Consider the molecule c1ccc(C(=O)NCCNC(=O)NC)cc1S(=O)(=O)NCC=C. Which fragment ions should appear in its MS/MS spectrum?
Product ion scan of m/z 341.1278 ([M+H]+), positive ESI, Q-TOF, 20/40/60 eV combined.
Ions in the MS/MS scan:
pic 224.0383 intensité 100
pic 267.0804 intensité 96
pic 105.0339 intensité 55
pic 168.9958 intensité 36
pic 284.1072 intensité 26
pic 77.0388 intensité 19
pic 121.0282 intensité 19
pic 115.0543 intensité 18
pic 147.0677 intensité 18
pic 310.0866 intensité 13
pic 146.0600 intensité 11
pic 188.1444 intensité 9
pic 226.0373 intensité 8
pic 269.0775 intensité 8
pic 148.0753 intensité 7
pic 91.0546 intensité 7
pic 93.0331 intensité 6
pic 120.0211 intensité 6
pic 104.0259 intensité 6
pic 131.0861 intensité 5
CCS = 187.5
